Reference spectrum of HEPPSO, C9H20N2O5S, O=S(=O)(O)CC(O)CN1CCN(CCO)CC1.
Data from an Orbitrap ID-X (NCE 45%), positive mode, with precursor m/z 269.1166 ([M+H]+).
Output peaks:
- abundant, above 30% of base peak: 70.0651 / 88.0757 / 99.0917 / 128.0945 / 171.1495 / 182.0486 / 269.1172
- less abundant, 5-30%: 44.0496 / 56.0495 / 82.0651 / 84.0808 / 97.0761 / 100.0757 / 112.0996 / 129.1024 / 222.0674
